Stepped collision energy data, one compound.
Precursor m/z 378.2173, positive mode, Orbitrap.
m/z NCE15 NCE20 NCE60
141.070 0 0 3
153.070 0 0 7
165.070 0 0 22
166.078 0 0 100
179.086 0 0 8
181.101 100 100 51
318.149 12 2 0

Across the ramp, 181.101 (C14H13+) is the base peak at the low end and 166.078 (C13H10+) at the high end.
ADDUCT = [M+H]+
FRAGMENTS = 318.149 C21H20NO2+, 181.101 C14H13+, 166.078 C13H10+, 165.070 C13H9+
FORMULA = C23H27N3O2
SMILES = COc1nc(OCc2cccc(-c3ccccc3)c2C)ccc1CNCCN
